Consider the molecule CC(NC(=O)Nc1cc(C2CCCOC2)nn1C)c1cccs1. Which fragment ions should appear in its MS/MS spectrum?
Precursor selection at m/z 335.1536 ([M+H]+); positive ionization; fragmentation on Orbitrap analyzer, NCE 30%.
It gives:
{"peak_list": [
  {"mz": 110.0712, "intensity": 0.028, "assignment": "C5H8N3+"},
  {"mz": 111.0261, "intensity": 0.713, "assignment": "C6H7S+"},
  {"mz": 164.1181, "intensity": 0.037, "assignment": "C9H14N3+"},
  {"mz": 182.1288, "intensity": 0.631, "assignment": "C9H16N3O+"},
  {"mz": 190.0975, "intensity": 0.072, "assignment": "C10H12N3O+"},
  {"mz": 208.1082, "intensity": 1.000, "assignment": "C10H14N3O2+"},
  {"mz": 225.1349, "intensity": 0.069, "assignment": "C10H17N4O2+"},
  {"mz": 335.1540, "intensity": 0.085, "assignment": "C16H23N4O2S+"}
]}
